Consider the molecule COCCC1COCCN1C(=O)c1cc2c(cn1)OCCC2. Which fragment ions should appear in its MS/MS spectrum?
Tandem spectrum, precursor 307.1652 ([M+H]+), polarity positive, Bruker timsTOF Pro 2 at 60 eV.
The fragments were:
Ion m/z | I(rel) | assignment
:--- | :--- | :---
77.0399 | 167 | 
79.0553 | 180 | C6H7+
106.0658 | 29 | C7H8N+
134.0607 | 999 | C8H8NO+
152.0715 | 30 | C8H10NO2+
161.0720 | 27 | C9H9N2O+
Ion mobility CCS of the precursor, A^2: 170.8
